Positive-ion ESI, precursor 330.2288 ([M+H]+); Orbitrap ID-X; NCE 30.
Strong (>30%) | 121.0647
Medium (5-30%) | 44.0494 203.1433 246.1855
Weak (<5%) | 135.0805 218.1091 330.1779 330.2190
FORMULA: C18H27N5O
FRAGMENTS: 246.1855 C16H24NO+; 203.1433 C14H19O+; 121.0647 C8H9O+; 44.0494 C2H6N+
SMILES: COc1ccc(C2(CNC(C)c3nnnn3C)CCCCC2)cc1
